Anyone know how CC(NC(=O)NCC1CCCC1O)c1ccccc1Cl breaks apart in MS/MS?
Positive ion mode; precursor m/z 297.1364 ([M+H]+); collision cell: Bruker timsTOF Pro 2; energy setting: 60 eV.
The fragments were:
77.039:54[C6H5+] 79.055:25[C6H7+] 81.071:36[C6H9+] 98.097:8[C6H12N+] 102.047:6[C8H6+] 103.055:100[C8H7+] 139.031:16[C8H8Cl+]
